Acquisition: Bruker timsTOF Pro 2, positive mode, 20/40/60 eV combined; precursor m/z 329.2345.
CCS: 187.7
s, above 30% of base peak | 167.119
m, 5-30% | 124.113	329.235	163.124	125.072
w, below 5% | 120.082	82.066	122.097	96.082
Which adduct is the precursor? [M+H]+
Exact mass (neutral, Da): 328.2263
What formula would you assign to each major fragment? 167.119 C9H15N2O+, 163.124 C10H15N2+, 124.113 C8H14N+
Identify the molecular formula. C19H28N4O
Degree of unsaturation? 8
Groups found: tertiary amine, aniline nitrogen, urea, benzene ring, piperidine, piperazine
Structure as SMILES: C(C=C)N1CCC(NC(=O)N2CCN(c3ccccc3)CC2)CC1
